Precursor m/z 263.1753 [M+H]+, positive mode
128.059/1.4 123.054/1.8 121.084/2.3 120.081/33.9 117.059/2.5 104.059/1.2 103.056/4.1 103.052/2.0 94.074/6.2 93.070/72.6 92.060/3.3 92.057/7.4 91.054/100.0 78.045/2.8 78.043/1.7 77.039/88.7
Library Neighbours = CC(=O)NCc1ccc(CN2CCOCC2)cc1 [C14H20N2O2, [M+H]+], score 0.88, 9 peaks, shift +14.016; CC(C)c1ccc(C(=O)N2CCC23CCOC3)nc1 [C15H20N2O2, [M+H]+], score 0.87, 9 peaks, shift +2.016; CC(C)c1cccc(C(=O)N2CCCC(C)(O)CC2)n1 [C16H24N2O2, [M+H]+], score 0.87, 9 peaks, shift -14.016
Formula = C15H22N2O2
Fragments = 120.081 C8H10N+; 103.056 C8H7+; 93.070 C7H9+; 91.054 C7H7+; 77.039 C6H5+
Smiles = c1(CO)ccccc1CNC(=O)NCC1CCCC1
Name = 3-(cyclopentylmethyl)-1-{[2-(hydroxymethyl)phenyl]methyl}urea
Instrument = Bruker timsTOF Pro 2
Collision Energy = 60 eV
Ccs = 166.2
